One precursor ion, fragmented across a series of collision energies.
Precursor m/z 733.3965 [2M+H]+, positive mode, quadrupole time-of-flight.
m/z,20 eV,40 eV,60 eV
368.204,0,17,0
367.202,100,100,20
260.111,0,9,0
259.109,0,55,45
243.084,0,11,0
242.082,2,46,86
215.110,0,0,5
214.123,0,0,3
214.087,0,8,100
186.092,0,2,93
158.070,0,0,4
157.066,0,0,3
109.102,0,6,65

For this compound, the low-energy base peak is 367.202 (C22H27N2O3+) and the high-energy base peak is 214.087 (C13H12NO2+).
{"fragments": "367.202 C22H27N2O3+, 259.109 C14H15N2O3+, 242.082 C14H12NO3+, 214.087 C13H12NO2+, 186.092 C12H12NO+, 109.102 C8H13+", "formula": "C22H26N2O3", "name": "N-[2-(cyclohex-1-en-1-yl)ethyl]-2-{2',5'-dioxo-2,3-dihydrospiro[indene-1,3'-pyrrolidin]-1'-yl}acetamide", "smiles": "O=C(CN1C(=O)CC2(CCc3ccccc32)C1=O)NCCC1=CCCCC1"}
